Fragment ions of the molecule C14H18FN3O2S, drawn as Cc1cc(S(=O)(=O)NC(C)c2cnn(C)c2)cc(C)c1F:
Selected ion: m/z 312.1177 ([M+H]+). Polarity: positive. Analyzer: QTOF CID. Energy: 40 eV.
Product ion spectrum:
109.0766:100 123.0611:26[C8H8F+] 110.0738:18 83.0614:4[C4H7N2+] 103.0548:4 82.0661:4 151.0673:3 187.0230:2[C8H8FO2S+]
